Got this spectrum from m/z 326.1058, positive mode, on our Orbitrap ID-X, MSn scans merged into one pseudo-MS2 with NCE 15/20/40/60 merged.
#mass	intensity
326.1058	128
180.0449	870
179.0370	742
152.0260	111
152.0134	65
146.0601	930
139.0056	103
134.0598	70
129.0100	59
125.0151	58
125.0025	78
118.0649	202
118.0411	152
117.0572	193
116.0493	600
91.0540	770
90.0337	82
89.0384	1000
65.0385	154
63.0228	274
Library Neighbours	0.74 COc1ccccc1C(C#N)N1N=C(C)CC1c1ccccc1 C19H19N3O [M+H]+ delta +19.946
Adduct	[M+H]+
Formula	C18H16ClN3O
Fragments	179.0370 C9H8ClN2+; 146.0601 C9H8NO+; 116.0493 C8H6N+; 91.0540 C7H7+; 89.0384 C7H5+
Smiles	COc1ccccc1C(C#N)N1CCC(c2ccc(Cl)cc2)=N1
